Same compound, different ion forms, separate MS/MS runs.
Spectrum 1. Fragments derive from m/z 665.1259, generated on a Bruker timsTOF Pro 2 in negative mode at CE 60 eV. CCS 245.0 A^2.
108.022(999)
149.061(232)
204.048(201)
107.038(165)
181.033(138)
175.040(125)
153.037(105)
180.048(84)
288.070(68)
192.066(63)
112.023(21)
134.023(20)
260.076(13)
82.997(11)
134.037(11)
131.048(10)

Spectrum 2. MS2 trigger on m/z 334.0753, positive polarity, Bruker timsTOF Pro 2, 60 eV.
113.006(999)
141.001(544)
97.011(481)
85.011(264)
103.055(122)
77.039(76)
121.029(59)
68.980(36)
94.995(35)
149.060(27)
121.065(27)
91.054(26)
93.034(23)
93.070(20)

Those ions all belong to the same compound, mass 333.0666 from 665.1259 as [2M-H]-; 333.0680 from 334.0753 as [M+H]+.
Q: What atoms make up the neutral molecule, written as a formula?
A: C16H15NO5S
Q: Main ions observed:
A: from the [2M-H]- precursor, 181.033 C9H9O2S-, 180.048 C9H10NOS-, 175.040 C10H7O3-, 149.061 C9H9O2-, 108.022 C6H4O2-
Q: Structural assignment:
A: CC1Oc2ccccc2OC1C(=O)NCc1ccc(C(=O)O)s1
Q: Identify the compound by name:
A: 5-{[(3-methyl-2,3-dihydro-1,4-benzodioxin-2-yl)formamido]methyl}thiophene-2-carboxylic acid
